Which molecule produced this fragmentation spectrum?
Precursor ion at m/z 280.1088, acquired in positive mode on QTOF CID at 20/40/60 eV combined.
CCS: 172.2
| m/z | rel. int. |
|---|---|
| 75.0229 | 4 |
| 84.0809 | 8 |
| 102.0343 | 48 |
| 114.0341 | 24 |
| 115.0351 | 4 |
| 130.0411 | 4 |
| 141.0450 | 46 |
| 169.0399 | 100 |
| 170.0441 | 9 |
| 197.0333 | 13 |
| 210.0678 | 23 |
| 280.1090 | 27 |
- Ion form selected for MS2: [M+H-H2O]+
- Formula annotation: C16H15N3O3
- Molecular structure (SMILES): CN(C(=O)c1cc(-c2cccc(C#N)c2)no1)C1CC(O)C1
